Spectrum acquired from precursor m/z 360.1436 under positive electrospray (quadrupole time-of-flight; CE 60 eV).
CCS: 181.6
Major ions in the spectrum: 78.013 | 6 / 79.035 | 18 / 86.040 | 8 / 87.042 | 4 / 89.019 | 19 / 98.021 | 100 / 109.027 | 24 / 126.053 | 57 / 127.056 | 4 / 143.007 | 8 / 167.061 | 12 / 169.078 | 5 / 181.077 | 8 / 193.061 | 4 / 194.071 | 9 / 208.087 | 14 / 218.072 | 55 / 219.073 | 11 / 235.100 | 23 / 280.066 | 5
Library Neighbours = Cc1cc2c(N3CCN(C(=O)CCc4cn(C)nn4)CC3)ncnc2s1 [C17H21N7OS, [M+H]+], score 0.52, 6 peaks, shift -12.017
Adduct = [M+H-H2O]+
Candidate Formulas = C18H18F3N5O (+1.4 ppm), C15H22F3N5OS (-7.5 ppm), C15H28ClF3NO2P (-7.8 ppm); 92 CHNOPSFCl formulas within 10 ppm
Formula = C18H18F3N5O
Precursor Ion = C18H17F3N5+
Groups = amide; primary amine; benzene ring; pyridine; pyrazole; trifluoromethyl
Smiles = Cc1nn(-c2ccccc2)c2nc(C(=O)NC(CCN)C(F)(F)F)ccc12
